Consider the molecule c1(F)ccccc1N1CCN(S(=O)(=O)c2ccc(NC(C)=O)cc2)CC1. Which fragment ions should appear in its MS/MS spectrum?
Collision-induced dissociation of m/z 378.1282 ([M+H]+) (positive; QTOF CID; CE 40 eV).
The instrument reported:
m/z | Abundance | Annotation
:--- | :--- | :---
134.061 | 4 | C8H8NO+
138.072 | 100 | C8H9FN+
180.106 | 7 | 
